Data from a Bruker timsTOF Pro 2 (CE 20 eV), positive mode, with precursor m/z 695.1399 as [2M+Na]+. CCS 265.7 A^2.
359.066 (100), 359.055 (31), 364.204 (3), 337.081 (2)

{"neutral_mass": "336.0755", "formula": "C13H15F3N2O3S"}
